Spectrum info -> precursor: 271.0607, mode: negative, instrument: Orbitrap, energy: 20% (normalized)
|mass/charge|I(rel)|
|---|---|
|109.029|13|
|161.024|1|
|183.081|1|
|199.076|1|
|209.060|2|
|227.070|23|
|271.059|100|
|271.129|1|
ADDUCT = [M-H]-
NEUTRAL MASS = 272.0685
FORMULA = C15H12O5
FRAGMENTS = 227.070 C14H11O3-; 109.029 C6H5O2-
CLASS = Organoheterocyclic compounds > Benzofurans > Benzofuranones
SMILES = Cc1cc(O)c2c(c1)C(=O)OC2c1c(O)cccc1O
